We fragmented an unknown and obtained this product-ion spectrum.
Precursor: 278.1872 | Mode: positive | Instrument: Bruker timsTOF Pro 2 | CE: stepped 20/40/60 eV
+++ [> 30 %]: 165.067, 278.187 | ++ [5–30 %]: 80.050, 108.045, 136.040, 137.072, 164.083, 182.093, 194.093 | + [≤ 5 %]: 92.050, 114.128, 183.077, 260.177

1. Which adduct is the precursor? [M+H]+
2. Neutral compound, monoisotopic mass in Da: 277.1790
3. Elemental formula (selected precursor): C15H24N3O2+
4. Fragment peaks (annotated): 194.093 C9H12N3O2+, 182.093 C8H12N3O2+, 165.067 C8H9N2O2+, 164.083 C8H10N3O+, 137.072 C7H9N2O+, 136.040 C7H6NO2+, 108.045 C6H6NO+, 80.050 C5H6N+
5. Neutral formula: C15H23N3O2
6. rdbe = 6
7. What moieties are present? amide; piperidine
8. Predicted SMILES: Cc1nn(C)c(=O)c(C(=O)N2CCC(C)CC2C)c1C
